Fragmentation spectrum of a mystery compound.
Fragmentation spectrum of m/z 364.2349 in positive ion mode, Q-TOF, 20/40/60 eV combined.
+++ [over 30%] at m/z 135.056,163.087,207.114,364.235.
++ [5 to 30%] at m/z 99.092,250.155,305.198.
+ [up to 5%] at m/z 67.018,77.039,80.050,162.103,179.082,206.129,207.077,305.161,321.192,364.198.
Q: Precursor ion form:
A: [M+H]+
Q: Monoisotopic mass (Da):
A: 363.2270
Q: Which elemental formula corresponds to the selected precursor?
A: C18H30N5O3+
Q: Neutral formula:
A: C18H29N5O3
Q: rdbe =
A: 7
Q: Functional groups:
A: amide, tertiary amine, piperazine, pyrazole
Q: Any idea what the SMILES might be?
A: CCn1nc(C(=O)N2CCN(CC(=O)NC)CC2)c2c1C(C)OC(C)C2
